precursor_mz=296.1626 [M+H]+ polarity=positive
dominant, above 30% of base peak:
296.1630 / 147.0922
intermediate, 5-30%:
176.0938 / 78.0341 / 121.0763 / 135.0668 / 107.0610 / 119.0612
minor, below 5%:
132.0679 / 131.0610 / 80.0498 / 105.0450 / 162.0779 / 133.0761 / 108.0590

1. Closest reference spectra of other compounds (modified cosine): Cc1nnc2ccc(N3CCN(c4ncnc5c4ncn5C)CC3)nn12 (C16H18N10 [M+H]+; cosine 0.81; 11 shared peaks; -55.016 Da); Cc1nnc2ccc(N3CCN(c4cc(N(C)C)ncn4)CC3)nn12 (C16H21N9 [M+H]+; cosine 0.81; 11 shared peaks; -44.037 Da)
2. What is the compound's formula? C15H17N7
3. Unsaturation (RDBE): 11
4. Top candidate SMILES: Cc1nnc2ccc(N3CCN(c4ccccn4)CC3)nn12
5. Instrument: Bruker timsTOF Pro 2
6. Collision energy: 20/40/60 eV combined
7. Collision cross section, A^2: 172.7
